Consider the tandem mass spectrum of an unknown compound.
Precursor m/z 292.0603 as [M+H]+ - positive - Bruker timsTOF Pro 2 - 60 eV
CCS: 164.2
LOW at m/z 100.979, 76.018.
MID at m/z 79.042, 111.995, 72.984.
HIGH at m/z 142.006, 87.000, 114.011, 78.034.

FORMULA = C12H10ClN5O2
SMILES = c1ccoc1-c1nnc(NC(=O)c2cc(Cl)cn2C)[nH]1
NAME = 4-chloro-N-[5-(furan-2-yl)-4H-1,2,4-triazol-3-yl]-1-methyl-1H-pyrrole-2-carboxamide
